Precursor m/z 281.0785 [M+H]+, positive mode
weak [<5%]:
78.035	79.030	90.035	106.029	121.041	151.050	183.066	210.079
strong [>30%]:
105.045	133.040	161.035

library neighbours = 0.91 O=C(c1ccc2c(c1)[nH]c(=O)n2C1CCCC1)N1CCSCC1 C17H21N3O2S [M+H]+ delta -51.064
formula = C13H8N6O2
fragments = 133.040 C7H5N2O+; 105.045 C6H5N2+
rdbe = 13
smiles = O=c1[nH]c2cccc(-c3nc(-c4cnccn4)no3)c2[nH]1
instrument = Bruker timsTOF Pro 2
collision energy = 40 eV
ccs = 230.0
